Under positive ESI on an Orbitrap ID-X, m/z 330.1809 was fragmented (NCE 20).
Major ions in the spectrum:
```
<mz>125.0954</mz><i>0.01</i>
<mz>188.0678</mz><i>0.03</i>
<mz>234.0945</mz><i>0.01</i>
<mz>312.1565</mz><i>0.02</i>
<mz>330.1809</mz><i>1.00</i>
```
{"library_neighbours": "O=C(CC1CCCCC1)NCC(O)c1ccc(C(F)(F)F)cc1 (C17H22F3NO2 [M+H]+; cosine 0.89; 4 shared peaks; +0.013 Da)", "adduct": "[M+H]+", "candidate_formulas": "C18H23N3O3 (-1.0 ppm), C13H23F4N3O2 (+3.0 ppm), C18H26ClF2N (+4.4 ppm), C15H24FN3O4 (-4.4 ppm); 17 CHNOPSFCl formulas within 5 ppm", "formula": "C18H23N3O3", "smiles": "CCc1nc2cc3c(cc2n1CC(=O)N1CCCCC1)OCCO3"}
